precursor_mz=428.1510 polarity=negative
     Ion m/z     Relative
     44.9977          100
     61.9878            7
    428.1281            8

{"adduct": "[M+HCOO]-", "candidate_formulas": "C19H27Cl2N3O (-0.8 ppm), C15H19F2N7O3 (+2.7 ppm), C16H28Cl2FN3O2 (-3.8 ppm), C12H23ClF5N5O (+4.4 ppm); 48 CHNOPSFCl formulas within 5 ppm", "formula": "C19H27Cl2N3O", "rdbe": "7", "smiles": "CN(C)CC1CCN(C(=O)NCC2CC2c2ccc(Cl)cc2Cl)CC1", "instrument": "Orbitrap ID-X", "collision_energy": "NCE 15%"}
